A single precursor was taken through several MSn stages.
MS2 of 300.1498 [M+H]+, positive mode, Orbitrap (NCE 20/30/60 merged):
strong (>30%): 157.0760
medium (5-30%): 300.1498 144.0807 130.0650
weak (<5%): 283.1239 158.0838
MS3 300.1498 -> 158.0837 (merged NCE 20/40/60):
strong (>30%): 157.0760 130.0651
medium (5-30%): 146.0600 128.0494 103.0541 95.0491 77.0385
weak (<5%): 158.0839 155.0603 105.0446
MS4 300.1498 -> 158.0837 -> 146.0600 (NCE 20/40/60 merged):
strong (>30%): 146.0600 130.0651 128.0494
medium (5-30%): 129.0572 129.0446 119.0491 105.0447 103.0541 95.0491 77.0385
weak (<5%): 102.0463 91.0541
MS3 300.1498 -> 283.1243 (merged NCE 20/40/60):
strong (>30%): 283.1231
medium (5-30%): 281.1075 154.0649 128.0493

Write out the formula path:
C20H18N3+ -(C10H8N)-> C10H10N2+
C20H18N3+ -(H3N)-> C20H15N2+
- What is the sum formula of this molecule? C20H17N3
- Which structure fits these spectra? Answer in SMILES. c1cc2ccccc2nc1CNCc1ccc2ccccc2n1
- Name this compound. bis(quinolylmethyl)amine
